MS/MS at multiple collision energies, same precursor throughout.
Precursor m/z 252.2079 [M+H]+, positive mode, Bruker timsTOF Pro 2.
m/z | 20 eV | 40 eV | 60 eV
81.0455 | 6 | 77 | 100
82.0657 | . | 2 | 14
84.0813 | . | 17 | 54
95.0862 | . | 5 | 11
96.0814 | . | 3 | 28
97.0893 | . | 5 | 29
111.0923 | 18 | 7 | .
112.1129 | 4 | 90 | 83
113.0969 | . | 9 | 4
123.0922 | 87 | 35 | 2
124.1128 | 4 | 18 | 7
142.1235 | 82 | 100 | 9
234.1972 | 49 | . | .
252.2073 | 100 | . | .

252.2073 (C14H26N3O+) dominates at low energy and 81.0455 (C4H5N2+) at high energy.
Formula: C14H25N3O
Smiles: CC(C)n1ccnc1CN1CCCC1C(C)(C)O
